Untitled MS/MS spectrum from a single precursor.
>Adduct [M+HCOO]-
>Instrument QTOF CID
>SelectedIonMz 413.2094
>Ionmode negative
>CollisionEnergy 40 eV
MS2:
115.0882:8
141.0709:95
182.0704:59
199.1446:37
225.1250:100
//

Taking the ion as [M+HCOO]-, the neutral mass is 413.2094 - 44.9982 = 368.2112 Da.
10 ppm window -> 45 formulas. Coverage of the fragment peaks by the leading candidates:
C19H29FN2O4 +0.2 ppm, 100%
C15H28N8OS +1.4 ppm, 100%
C22H28N2O3 +3.3 ppm, 100%
C20H25FN6 -3.5 ppm, 100%
Product-ion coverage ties C22H28N2O3 with C20H25FN6; formula assigned as C22H28N2O3 (+3.3 ppm, RDBE 10).
Observed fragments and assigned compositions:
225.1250 C11H17N2O3-, loss of C12H12O2
199.1446 C10H19N2O2-, loss of C13H10O3
182.0704 C8H10N2O3-, loss of C15H19O2
141.0709 C11H9-, loss of C12H20N2O5
115.0882 C5H11N2O-, loss of C18H18O4
Q: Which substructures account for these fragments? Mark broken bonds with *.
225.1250 *C(=O)NC(C(=O)NCC1CCCO1)C(C)C
199.1446 *NC(C(=O)NCC1CCCO1)C(C)C
182.0704 *C(=O)NC(*)C(=O)NCC1CCCO1
141.0709 *Cc1cccc2ccccc12
The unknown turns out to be 3-methyl-2-[2-(naphthalen-1-yl)acetamido]-N-[(oxolan-2-yl)methyl]butanamide; its formula is C22H28N2O3 and its SMILES is CC(C)C(NC(=O)Cc1cccc2ccccc12)C(=O)NCC1CCCO1.
